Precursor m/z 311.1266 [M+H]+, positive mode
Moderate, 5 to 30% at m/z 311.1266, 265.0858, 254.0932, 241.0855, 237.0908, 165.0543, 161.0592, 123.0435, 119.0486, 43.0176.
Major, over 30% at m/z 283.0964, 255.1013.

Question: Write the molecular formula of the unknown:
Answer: C19H18O4
Question: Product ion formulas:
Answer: 283.0964 C17H15O4+; 255.1013 C16H15O3+; 161.0592 C10H9O2+
Question: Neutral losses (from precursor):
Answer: C2H4 (ethylene) to 283.0964
Question: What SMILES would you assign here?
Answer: CCOc1cc(-c2ccc(O)cc2)cc(=O)c2c(C)oc(C)c12
Question: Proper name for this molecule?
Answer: 8-ethoxy-6-(4-hydroxyphenyl)-1,3-dimethyl-4H-cyclohepta[c]furan-4-one
Question: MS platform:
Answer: Orbitrap ID-X
Question: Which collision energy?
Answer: NCE 45%
